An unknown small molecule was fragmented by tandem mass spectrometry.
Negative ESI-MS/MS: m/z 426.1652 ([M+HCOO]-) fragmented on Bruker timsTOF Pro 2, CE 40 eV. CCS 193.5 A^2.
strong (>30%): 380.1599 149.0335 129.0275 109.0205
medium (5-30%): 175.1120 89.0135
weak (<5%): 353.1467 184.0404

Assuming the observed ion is [M+HCOO]-, M is 426.1652 - 44.9982 = 381.1670 Da.
Of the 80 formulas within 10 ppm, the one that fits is C19H22F3N3O2 (+1.5 ppm, RDBE 9).
So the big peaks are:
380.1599 C19H21F3N3O2-, loss of formic acid from the adduct (CH2O2)
353.1467 C18H20F3N2O2-, loss of C2H3NO2
175.1120 C12H15O-, loss of C8H8F3N3O3
149.0335 C5H4F3N2-, loss of C15H19NO4
129.0275 C5H3F2N2-, loss of C15H20FNO4
109.0205 C5H2FN2-, loss of C15H21F2NO4
89.0135 C5HN2-, loss of C15H22F3NO4
Which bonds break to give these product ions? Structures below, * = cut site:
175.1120 *C1(c2cccc(OC)c2)CCCC1
149.0335 *c1cnn(CC(F)(F)F)c1
Here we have N-{[1-(3-methoxyphenyl)cyclopentyl]methyl}-1-(2,2,2-trifluoroethyl)-1H-pyrazole-4-carboxamide, C19H22F3N3O2, whose SMILES is C(n1cc(C(=O)NCC2(c3cccc(OC)c3)CCCC2)cn1)C(F)(F)F.
